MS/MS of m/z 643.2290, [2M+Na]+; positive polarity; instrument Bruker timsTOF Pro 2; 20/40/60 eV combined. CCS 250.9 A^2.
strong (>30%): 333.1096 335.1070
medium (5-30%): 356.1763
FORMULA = C14H19ClN4O2
